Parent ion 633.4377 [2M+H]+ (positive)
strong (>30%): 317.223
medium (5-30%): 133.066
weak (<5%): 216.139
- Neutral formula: C19H28N2O2
- Peak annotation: 317.223 C19H29N2O2+; 133.066 C9H9O+
- Resolved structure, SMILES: C1(N2CCOCC2C)CCN(C(=O)c2cccc(C)c2C)CC1
- Instrument: Bruker timsTOF Pro 2
- Which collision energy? 20/40/60 eV combined
- Collision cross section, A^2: 265.0
